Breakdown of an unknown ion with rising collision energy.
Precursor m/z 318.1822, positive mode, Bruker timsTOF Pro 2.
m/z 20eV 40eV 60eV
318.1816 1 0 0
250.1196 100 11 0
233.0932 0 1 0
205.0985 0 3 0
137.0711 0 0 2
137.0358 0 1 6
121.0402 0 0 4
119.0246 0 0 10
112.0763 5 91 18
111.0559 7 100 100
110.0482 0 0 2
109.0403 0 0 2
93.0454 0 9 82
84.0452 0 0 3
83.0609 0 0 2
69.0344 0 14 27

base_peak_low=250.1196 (C12H16N3O3+); base_peak_high=111.0559 (C5H7N2O+)
ADDUCT: [M+H]+
FRAGMENTS: 250.1196 C12H16N3O3+; 112.0763 C6H10NO+; 111.0559 C5H7N2O+; 93.0454 C5H5N2+; 69.0344 C4H5O+
FORMULA: C17H23N3O3
SMILES: CC1CC(=O)NC(C(=O)Nc2ccc(OC3CCCC3)nc2)C1
